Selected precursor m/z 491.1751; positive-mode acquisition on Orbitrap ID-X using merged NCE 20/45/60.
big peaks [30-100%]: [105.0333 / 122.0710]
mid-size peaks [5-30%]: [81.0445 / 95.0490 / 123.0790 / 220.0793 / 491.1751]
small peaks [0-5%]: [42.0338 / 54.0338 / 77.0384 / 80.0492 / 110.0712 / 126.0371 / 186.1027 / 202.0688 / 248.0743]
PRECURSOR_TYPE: [M+H]+. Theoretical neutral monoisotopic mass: 490.1675. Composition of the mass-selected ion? C26H27N4O4S+. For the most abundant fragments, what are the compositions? 220.0793 C12H14NOS+; 123.0790 C6H9N3+; 122.0710 C6H8N3+; 105.0333 C7H5O+; 95.0490 C6H7O+. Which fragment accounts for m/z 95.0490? C6H7O+. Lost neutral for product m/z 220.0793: C14H13N3O3. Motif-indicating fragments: 105.0333 = benzoyl, 77.0384 = phenyl. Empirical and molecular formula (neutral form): C26H26N4O4S. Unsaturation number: 16. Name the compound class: Benzenoids > Benzene and substituted derivatives > Benzoic acids and derivatives. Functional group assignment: ester, aniline nitrogen, thioether, benzene ring, pyrimidine. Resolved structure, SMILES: CC(=C(CCOC(=O)c1ccccc1)SC(=O)c1ccccc1)N(C=O)Cc1cnc(C)nc1N. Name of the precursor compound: Bentiamine.
